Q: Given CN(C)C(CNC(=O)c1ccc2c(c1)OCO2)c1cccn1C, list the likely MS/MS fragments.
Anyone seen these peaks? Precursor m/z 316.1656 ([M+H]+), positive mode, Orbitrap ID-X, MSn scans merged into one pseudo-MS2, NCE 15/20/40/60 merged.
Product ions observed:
strong (>30%): 65.038 [C5H5+] 149.023 [C8H5O3+] 271.108 [C15H15N2O3+]
medium (5-30%): 121.028 [C7H5O2+] 168.081 254.081 [C15H12NO3+]
weak (<5%): 139.039 167.073 196.076 224.071 [C14H10NO2+]
